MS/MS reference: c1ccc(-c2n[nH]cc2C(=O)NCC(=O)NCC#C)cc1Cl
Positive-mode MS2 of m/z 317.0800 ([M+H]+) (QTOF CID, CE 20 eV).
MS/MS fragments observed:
205.017|100
206.013|3
262.039|22
263.036|6
264.031|2
